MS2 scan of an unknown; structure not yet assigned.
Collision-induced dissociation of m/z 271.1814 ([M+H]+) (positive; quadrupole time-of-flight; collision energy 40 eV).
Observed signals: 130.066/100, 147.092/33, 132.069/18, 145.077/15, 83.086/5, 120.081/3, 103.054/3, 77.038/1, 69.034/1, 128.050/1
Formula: C17H22N2O
Groups: amide; benzene ring; indole
Smiles: C=CCC(C)(C)CC(=O)Nc1c(C)[nH]c2ccccc12
